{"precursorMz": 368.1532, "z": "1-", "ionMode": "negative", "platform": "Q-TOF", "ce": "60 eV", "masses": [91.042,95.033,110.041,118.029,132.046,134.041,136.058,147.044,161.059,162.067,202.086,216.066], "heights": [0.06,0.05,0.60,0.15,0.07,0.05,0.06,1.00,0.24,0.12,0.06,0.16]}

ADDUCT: [M-H]-
NEUTRAL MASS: 369.1601
FORMULA: C19H20FN5O2
PRECURSOR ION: C19H19FN5O2-
SMILES: O=c1[nH]n(C)c2nc(C)cc(C(=O)N3CCN(c4ccc(F)cc4)CC3)c12
